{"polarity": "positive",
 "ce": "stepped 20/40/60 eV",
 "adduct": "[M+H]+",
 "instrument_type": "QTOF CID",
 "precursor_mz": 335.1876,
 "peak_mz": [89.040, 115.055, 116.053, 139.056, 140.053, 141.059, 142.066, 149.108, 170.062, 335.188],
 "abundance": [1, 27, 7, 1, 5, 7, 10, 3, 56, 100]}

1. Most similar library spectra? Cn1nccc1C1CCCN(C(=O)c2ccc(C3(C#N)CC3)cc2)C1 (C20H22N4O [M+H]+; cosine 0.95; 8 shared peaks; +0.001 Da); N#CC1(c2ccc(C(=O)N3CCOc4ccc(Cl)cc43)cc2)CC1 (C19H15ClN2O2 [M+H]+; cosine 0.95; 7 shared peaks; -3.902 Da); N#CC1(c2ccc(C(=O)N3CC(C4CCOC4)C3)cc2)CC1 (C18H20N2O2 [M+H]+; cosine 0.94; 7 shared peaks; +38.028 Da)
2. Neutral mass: 334.1794
3. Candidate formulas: C12H24ClFN8 (+2.0 ppm), C10H23FN10S (-2.6 ppm), C20H22N4O (+2.9 ppm), C15H22F4N4 (+6.8 ppm); 31 CHNOPSFCl formulas within 10 ppm
4. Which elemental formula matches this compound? C20H22N4O
5. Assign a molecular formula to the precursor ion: C20H23N4O+
6. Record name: 1-{4-[3-(1-methyl-1H-imidazol-2-yl)piperidine-1-carbonyl]phenyl}cyclopropane-1-carbonitrile
7. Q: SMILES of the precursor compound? Cn1ccnc1C1CCCN(C(=O)c2ccc(C3(C#N)CC3)cc2)C1
